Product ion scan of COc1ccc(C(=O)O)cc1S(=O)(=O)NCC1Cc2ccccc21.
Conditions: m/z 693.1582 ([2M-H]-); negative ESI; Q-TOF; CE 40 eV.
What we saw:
M/Z | I(rel)
:--- | :---
346.076 | 999
302.086 | 551
196.042 | 54
186.022 | 172
Collision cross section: 252.7
